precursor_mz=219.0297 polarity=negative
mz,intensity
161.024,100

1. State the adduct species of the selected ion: [M-H]-
2. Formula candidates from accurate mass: C9H10F2O2S (+0.1 ppm), C11H8O5 (-0.9 ppm), C7H4F4N4 (-1.1 ppm), C6H9ClN4O3 (+3.0 ppm); 6 CHNOPSFCl formulas within 5 ppm
3. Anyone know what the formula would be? C11H8O5
4. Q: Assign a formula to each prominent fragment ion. 161.024 C9H5O3-
5. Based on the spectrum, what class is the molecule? Coumarins and derivatives
6. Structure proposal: O=C(O)COc1ccc2ccc(=O)oc2c1
7. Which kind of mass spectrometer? Orbitrap ID-X
8. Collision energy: 20% (normalized)
